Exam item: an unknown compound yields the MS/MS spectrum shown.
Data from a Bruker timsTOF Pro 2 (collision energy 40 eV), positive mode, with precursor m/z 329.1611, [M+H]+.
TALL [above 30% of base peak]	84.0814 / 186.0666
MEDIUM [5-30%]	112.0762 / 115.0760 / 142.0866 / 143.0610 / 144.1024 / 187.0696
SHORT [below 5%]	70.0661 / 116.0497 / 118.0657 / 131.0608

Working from [M+H]+: M = 329.1611 - 1.0073 = 328.1538 Da.
Accurate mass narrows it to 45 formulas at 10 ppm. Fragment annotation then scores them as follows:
C17H20N4O3 +0.9 ppm, 95%
C9H24N6O5S +2.8 ppm, 87%
C13H24F3N2O2P +3.3 ppm, 91%
C12H26FN2O5P -7.7 ppm, 87%
Fragment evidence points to C17H20N4O3; deviation +0.9 ppm, 10 rings plus double bonds.
MS2 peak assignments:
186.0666 C10H8N3O+, loss of C7H13NO2
144.1024 C7H14NO2+, loss of C10H7N3O
142.0866 C7H12NO2+, loss of C10H9N3O
112.0762 C6H10NO+, loss of C11H11N3O2
84.0814 C5H10N+, loss of C12H11N3O3; tetrahydropyridinium (piperidine type)
Substructures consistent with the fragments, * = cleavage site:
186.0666 *C(=O)Nc1ccn(-c2ccccc2)n1
144.1024 *N1CCCC(C(=O)OC)C1
142.0866 *N1CCCC(C(=O)OC)C1
84.0814 *C1CCCN(*)C1
Best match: COC(=O)C1CCCN(C(=O)Nc2ccn(-c3ccccc3)n2)C1 [C17H20N4O3]
Remember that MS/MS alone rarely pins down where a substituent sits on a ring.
